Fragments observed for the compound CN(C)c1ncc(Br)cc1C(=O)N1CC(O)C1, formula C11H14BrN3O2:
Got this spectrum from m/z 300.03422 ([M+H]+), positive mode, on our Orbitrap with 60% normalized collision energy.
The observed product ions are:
119.06059 : 87%, 155.94452 : 38%, 157.96022 : 39%, 171.97612 : 33%, 173.95531 : 100%, 187.97095 : 40%, 198.98689 : 62%, 226.98204 : 65%
